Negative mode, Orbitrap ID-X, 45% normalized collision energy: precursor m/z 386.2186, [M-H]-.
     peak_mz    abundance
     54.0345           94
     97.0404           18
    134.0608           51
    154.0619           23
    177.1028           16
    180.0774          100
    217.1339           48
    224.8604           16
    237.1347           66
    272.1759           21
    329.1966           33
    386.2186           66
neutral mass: 387.2270
formula: C20H29N5O3
class: Organoheterocyclic compounds > Diazinanes > Piperazines
groups: methoxy, tertiary amine, aniline nitrogen, benzene ring, piperazine, pyrimidine
smiles: COc1ccccc1N1CCN(CCCNc2cc(=O)n(C)c(=O)n2C)CC1
name: urapidil
